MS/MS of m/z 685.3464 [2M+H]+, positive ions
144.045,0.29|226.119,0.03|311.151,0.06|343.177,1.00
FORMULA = C18H22N4O3
GROUPS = amide; methoxy; urea; benzene ring; indole; piperidine
SMILES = COCCN1C(=O)NC2CN(C(=O)c3cccc4cc[nH]c34)CCC21
INSTRUMENT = Bruker timsTOF Pro 2
COLLISION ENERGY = 40 eV
CCS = 249.1
